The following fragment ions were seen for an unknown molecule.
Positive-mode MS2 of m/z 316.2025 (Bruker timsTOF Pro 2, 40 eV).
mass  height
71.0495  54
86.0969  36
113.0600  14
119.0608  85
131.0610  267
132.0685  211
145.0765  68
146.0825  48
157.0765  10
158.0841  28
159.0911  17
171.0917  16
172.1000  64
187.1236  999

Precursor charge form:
[M+H]+
Q: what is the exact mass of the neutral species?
315.1947
Which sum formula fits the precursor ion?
C18H26N3O2+
Q: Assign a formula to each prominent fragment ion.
187.1236 C12H15N2+; 132.0685 C8H8N2+; 131.0610 C8H7N2+
What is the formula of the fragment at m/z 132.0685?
C8H8N2+
From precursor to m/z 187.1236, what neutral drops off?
C6H11NO2
Formula:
C18H25N3O2
How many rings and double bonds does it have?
8
Which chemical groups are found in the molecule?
amide; benzene ring; imidazole
Give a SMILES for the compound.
CCC(C)C(NC(=O)CC1CCCO1)c1nc2ccccc2[nH]1
